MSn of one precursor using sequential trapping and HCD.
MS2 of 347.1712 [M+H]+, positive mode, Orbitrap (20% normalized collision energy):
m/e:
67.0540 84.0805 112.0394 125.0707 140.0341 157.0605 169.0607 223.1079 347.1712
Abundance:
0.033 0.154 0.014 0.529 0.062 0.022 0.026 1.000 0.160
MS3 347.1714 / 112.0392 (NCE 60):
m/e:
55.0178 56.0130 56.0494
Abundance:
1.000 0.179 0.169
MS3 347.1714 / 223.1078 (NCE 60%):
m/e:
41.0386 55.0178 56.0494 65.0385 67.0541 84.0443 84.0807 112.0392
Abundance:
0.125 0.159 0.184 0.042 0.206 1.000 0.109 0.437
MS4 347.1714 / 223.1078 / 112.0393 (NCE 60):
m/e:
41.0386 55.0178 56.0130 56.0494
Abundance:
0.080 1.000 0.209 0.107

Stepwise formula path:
C17H23N4O4+, minus C12H17N3O2 gives C5H6NO2+
C17H23N4O4+, minus C6H8N2O gives C11H15N2O3+, minus C6H9NO gives C5H6NO2+
Elemental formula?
C17H22N4O4
Predicted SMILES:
CCc1cnc(OC2CCN(C(=O)CN3C(=O)CCC3=O)CC2)nc1
